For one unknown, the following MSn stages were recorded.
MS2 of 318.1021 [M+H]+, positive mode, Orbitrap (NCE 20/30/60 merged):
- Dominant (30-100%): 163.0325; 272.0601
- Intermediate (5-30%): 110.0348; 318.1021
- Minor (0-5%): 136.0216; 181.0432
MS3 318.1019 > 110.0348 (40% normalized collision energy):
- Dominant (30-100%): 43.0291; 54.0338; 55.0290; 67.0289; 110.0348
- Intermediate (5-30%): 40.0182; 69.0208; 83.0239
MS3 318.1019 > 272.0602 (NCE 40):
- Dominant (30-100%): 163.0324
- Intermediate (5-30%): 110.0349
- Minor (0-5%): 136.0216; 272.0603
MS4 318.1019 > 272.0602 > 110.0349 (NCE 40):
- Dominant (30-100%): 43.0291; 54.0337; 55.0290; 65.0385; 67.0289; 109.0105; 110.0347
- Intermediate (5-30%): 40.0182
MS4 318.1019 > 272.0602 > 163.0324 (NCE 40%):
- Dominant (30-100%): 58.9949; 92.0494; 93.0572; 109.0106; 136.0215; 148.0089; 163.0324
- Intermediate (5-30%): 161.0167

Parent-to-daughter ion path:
C14H16N5O2S+ -(C10H12N2OS)-> C4H4N3O+
C14H16N5O2S+ -(C2H6O)-> C12H10N5OS+ -(C8H6N2S)-> C4H4N3O+
C14H16N5O2S+ -(C2H6O)-> C12H10N5OS+ -(C4H3N3O)-> C8H7N2S+
{"formula": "C14H15N5O2S", "smiles": "CCOC(=O)c1cnn(-c2ncnc3sc(C)c(C)c23)c1N"}
